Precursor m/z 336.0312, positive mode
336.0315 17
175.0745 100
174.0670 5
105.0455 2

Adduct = [M+H]+
Neutral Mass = 335.0228
Formula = C15H11Cl2N3O2
Fragments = 174.0670 C9H8N3O+
Smiles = CC(Oc1ccc(Cl)cc1Cl)c1nc(-c2ccncc2)no1
Instrument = Bruker timsTOF Pro 2
Collision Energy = 20 eV
Ccs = 182.6
